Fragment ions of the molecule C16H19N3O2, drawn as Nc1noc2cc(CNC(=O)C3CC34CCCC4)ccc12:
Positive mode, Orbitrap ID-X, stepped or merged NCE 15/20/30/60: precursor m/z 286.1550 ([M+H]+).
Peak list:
S (above 30% of base peak):
286.155 [C16H20N3O2+] 147.055 [C8H7N2O+]
M (5-30%):
95.049 [C6H7O+] 104.049 [C7H6N+] 164.082 [C8H10N3O+] 55.018 [C3H3O+] 77.038 [C6H5+] 123.080 [C8H11O+] 92.049 [C6H6N+] 119.060 [C7H7N2+] 67.054 [C5H7+]
W (below 5%):
105.044 [C6H5N2+]
